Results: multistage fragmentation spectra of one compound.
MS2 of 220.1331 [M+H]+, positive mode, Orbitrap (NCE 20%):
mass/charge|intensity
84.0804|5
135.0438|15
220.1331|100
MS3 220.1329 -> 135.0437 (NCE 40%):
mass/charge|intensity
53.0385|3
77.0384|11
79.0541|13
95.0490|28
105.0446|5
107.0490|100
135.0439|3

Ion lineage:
C13H18NO2+ -(C5H11N)-> C8H7O2+
Formula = C13H17NO2
Smiles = O=C(O)c1ccc(CN2CCCCC2)cc1
